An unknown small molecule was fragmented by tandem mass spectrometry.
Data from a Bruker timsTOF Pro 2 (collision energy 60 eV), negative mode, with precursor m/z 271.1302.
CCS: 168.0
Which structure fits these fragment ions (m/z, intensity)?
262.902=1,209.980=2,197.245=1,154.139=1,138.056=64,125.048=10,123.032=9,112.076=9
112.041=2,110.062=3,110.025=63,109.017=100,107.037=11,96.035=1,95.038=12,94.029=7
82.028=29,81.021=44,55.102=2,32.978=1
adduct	[M-H]-
neutral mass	272.1372
precursor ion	C12H19N2O5-
fragments	138.056 C7H8NO2-, 112.076 C6H10NO-, 110.025 C5H4NO2-, 109.017 C5H3NO2-, 107.037 C6H5NO-, 95.038 C5H5NO-, 94.029 C5H4NO-, 82.028 C4H4NO-
formula	C12H20N2O5
rdbe	4
groups	carboxylic acid; amide; lactam; methoxy
smiles	CCN1CC(C(=O)N(CCOC)CC(=O)O)CC1=O
